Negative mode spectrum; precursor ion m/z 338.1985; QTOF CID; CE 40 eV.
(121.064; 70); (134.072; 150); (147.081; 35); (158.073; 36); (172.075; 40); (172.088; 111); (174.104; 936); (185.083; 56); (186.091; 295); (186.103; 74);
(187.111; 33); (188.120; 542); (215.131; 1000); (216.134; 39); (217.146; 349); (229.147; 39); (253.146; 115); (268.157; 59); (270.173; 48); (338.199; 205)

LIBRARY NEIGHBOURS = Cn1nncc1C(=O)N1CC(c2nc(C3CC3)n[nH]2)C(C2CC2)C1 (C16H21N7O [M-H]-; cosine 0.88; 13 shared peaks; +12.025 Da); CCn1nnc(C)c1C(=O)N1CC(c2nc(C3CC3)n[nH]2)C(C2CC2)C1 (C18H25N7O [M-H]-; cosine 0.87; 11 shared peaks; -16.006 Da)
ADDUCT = [M-H]-
CANDIDATE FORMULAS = C19H25N5O (-0.4 ppm), C17H30N3O2P (-5.3 ppm), C13H30ClN5O3 (+6.1 ppm); 20 CHNOPSFCl formulas within 10 ppm
FORMULA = C19H25N5O
FRAGMENTS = 217.146 C12H17N4-, 215.131 C12H15N4-, 188.120 C11H14N3-, 186.091 C12H12NO-, 174.104 C10H12N3-
SMILES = c1(C2CC2)ncc(CN2CC(c3nc(C4CC4)n[nH]3)C(C3CC3)C2)o1
